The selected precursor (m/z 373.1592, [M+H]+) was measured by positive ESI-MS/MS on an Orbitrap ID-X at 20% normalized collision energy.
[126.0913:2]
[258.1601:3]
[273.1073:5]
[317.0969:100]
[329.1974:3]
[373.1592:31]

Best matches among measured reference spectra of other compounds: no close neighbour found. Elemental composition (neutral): C15H19F3N6O2. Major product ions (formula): 317.0969 C11H12F3N6O2+, 273.1073 C10H12F3N6+. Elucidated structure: N1(C(=O)OC(C)(C)C)CCN(c2ccc3nnc(C(F)(F)F)n3n2)CC1.
